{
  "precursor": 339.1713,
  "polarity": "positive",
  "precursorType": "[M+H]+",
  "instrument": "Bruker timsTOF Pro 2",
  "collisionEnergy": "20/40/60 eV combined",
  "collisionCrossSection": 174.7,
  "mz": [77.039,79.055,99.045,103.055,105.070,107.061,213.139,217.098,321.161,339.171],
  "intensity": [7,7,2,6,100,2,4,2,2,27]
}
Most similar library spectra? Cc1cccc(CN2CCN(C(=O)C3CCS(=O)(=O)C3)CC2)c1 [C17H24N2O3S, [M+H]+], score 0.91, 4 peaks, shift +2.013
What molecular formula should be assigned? C20H22N2O3
Label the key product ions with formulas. 105.070 C8H9+; 79.055 C6H7+; 77.039 C6H5+
Any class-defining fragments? 77.039 = phenyl
Identified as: (1s,3s)-3-{[(2-methylphenyl)methyl][(pyridin-2-yl)methyl]carbamoyl}cyclobutane-1-carboxylic acid
Give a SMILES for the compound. Cc1ccccc1CN(Cc1ccccn1)C(=O)C1CC(C(=O)O)C1
